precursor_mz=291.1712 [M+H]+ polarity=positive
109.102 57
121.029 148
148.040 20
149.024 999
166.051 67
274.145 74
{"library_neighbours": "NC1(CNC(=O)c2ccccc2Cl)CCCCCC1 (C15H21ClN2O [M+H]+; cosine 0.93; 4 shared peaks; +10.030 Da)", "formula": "C16H22N2O3", "fragments": "274.145 C16H20NO3+, 149.024 C8H5O3+, 121.029 C7H5O2+", "rdbe": "7", "smiles": "NCC(NC(=O)c1ccc(C(=O)O)cc1)C1CCCCC1", "instrument": "Bruker timsTOF Pro 2", "collision_energy": "40 eV", "ccs": "178.0"}
